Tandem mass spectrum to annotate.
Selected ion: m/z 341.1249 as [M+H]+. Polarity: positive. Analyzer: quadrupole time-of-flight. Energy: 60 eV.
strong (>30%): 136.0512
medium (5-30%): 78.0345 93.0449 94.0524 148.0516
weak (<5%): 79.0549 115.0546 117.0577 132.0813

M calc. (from [M+H]+): 341.1249 - 1.0073 = 340.1176 Da
Elemental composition C17H16N4O4 (+1.4 ppm, RDBE 12), picked from 74 formulas within 10 ppm.
Diagnostic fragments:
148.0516 C7H6N3O+, loss of C10H11NO3
136.0512 C6H6N3O+, loss of C11H11NO3
Solution: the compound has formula C17H16N4O4 and SMILES c12ccccn1c(=O)n(CCC(=O)Nc1cccc(CC(=O)O)c1)n2.
